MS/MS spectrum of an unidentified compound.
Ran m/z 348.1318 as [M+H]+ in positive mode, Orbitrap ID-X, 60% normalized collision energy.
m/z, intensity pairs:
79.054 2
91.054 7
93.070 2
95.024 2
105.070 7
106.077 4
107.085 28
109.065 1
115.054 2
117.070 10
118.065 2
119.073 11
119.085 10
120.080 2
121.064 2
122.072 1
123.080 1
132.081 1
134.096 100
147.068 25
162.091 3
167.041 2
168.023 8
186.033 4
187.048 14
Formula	C18H16F3N3O
Smiles	Cc1cc(C)cc(NC(=O)Cn2c(C(F)(F)F)nc3ccccc32)c1
